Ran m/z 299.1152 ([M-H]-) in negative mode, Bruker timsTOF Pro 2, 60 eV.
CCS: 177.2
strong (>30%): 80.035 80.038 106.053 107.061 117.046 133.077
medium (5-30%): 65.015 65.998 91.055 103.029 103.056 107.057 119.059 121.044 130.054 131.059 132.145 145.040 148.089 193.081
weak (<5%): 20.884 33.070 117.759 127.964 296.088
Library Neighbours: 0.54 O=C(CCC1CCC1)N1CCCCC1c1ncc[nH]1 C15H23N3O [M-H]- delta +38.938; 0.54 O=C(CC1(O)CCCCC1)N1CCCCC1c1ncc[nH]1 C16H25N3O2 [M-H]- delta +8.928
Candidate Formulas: C14H24Cl2F2 (+0.5 ppm), C15H16N4O3 (+0.8 ppm), C12H22F2O4S (+6.0 ppm), C11H24O7S (-6.0 ppm), C15H16F4N2 (-8.3 ppm); 37 CHNOPSFCl formulas within 10 ppm
Formula: C15H16N4O3
Precursor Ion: C15H15N4O3-
Fragments: 145.040 C8H5N2O-, 133.077 C8H9N2-, 130.054 C8H6N2-, 121.044 C6H5N2O-, 117.046 C7H5N2-, 107.061 C6H7N2-, 103.029 C6H3N2-, 80.038 C4H4N2-
Smiles: O=C(O)c1cn[nH]c1C1CCCCN1C(=O)c1ccccn1
Name: 5-[1-(pyridine-2-carbonyl)piperidin-2-yl]-1H-pyrazole-4-carboxylic acid
